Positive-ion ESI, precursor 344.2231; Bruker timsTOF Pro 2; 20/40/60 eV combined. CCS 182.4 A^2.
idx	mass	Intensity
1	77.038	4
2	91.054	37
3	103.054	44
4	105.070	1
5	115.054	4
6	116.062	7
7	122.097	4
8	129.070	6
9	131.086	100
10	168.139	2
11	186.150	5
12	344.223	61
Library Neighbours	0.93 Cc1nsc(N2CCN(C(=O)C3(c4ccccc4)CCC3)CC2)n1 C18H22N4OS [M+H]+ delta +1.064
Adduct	[M+H]+
Neutral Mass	343.2147
Formula	C21H29NO3
Diagnostic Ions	77.038 = phenyl
Smiles	CCOC1CC(O)C12CCN(C(=O)C1(c3ccccc3)CCC1)CC2
